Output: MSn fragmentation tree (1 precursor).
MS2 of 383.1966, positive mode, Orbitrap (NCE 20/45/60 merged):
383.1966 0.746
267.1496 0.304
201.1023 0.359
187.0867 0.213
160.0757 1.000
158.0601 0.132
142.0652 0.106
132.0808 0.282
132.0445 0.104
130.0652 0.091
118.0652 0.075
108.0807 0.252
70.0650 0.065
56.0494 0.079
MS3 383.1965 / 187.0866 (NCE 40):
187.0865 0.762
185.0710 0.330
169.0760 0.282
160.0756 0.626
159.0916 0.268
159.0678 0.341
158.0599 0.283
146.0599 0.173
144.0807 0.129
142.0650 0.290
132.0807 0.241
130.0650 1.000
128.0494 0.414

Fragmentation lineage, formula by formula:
C22H27N2O4+, minus C11H16O3 gives C11H11N2O+
1. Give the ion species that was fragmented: [M+H]+
2. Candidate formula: C22H26N2O4
3. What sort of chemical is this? Organoheterocyclic compounds / Indolizidines
4. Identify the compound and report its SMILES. C=CC1CN2CCC3(C(=O)Nc4ccccc43)C2CC1C(=COC)C(=O)OC
